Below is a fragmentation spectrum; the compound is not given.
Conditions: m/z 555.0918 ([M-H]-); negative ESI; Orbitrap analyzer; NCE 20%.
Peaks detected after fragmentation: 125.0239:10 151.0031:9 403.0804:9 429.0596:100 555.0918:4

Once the [M-H]- adduct is accounted for, M = 555.0918 + 1.0073 = 556.0991 Da.
423 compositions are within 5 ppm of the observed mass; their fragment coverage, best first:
C23H17FN6O10 +0.1 ppm, 100%
C27H12N10O5 -0.2 ppm, 100%
C30H20O11 -2.7 ppm, 100%
Result: C30H20O11 (-2.7 ppm, RDBE 21). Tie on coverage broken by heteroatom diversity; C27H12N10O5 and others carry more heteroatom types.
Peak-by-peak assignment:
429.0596 C24H13O8-, loss of C6H6O3
403.0804 C23H15O7-, loss of C7H4O4
151.0031 C7H3O4-, loss of C23H16O7; flavonoid A-ring RDA ion (1,3A-)
125.0239 C6H5O3-, loss of C24H14O8
Compound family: Phenylpropanoids and polyketides > Flavonoids > Biflavonoids and polyflavonoids
Reported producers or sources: Garcinia nervosa
The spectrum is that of 3'-Hydroxy-Volkensiflavon, C30H20O11, SMILES c1cc(O)ccc1-c1cc(=O)c2c(O)cc(O)c(C3C(=O)c4c(O)cc(O)cc4OC3c3ccc(O)c(O)c3)c2o1.
